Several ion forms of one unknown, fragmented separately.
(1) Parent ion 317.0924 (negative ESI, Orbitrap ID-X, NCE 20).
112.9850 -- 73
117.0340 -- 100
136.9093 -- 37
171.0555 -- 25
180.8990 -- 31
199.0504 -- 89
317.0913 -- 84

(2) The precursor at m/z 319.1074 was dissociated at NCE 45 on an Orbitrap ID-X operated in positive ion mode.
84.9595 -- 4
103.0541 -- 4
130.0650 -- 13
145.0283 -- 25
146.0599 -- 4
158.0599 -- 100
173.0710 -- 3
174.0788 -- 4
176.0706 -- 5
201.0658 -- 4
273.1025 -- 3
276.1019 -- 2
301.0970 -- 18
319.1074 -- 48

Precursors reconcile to 318.0997 from 317.0924 as [M-H]-, 318.1001 from 319.1074 as [M+H]+.
Formula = C19H14N2O3
Fragments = from the [M+H]+ precursor, 301.0970 C19H13N2O2+; 176.0706 C10H10NO2+; 158.0599 C10H8NO+; 145.0283 C9H5O2+; 130.0650 C9H8N+
Smiles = O=C(NCc1cncc(-c2ccoc2)c1)c1cc2ccccc2o1
